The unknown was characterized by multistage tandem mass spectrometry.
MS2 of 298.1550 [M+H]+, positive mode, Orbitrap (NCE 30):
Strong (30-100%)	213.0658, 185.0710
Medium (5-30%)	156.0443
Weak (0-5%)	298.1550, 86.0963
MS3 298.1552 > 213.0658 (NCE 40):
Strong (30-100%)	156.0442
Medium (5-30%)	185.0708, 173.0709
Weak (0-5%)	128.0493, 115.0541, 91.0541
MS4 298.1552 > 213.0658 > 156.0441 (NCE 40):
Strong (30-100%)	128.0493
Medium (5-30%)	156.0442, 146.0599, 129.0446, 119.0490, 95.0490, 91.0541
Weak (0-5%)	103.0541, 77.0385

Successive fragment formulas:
C17H20N3O2+ -(C5H11N)-> C12H9N2O2+ -(C2H3NO)-> C10H6NO+
Determine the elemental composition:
C17H19N3O2
Candidate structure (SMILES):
CN(CC1CC1)C(=O)Cn1ccc(-c2ccccc2)nc1=O
